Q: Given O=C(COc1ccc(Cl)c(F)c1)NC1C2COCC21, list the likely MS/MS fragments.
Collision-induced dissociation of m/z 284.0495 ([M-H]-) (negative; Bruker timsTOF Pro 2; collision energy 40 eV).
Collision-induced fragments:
144.9858|100.0 [C6H3ClFO-]; 196.0330|12.6 [C10H8ClFN-]
Ion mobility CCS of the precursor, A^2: 165.2
